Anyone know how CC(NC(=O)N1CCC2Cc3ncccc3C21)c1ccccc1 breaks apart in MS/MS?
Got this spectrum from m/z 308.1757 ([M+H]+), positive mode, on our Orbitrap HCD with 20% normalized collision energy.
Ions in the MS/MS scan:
144.0808: I = 0.13
161.1073: I = 0.03
308.1755: I = 1.00
